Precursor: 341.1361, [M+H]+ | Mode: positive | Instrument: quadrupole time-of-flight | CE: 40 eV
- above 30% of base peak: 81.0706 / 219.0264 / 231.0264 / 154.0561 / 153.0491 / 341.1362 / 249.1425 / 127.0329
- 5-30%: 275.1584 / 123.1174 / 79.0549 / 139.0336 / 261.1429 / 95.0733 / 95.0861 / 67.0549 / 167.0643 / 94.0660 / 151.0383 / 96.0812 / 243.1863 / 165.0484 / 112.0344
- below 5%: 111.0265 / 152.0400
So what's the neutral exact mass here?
340.1279
Deduce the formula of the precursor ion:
C16H25N2O2S2+
Main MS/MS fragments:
154.0561 C7H10N2S+; 153.0491 C7H9N2S+; 81.0706 C6H9+
m/z 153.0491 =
C7H9N2S+
Neutral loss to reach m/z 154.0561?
C9H15O2S
Which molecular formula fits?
C16H24N2O2S2
Calc. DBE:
6
Detected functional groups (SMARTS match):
sulfone, thiazole
Structure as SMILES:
O=S1(=O)CCC(c2csc(NCC3CCC4(CC3)CC4)n2)C1
